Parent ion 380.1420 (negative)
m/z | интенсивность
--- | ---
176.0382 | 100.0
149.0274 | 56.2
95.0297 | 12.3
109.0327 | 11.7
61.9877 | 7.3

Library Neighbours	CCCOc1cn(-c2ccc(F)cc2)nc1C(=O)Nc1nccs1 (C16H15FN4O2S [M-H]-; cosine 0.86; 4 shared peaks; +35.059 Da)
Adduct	[M-H]-
Formula	C21H20FN3O3
Fragments	95.0297 C6H4F-
Rdbe	13
Smiles	C(C)(=O)c1cccc(NC(=O)c2nn(-c3ccc(F)cc3)cc2OCCC)c1
Instrument	Orbitrap ID-X
Collision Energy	NCE 60
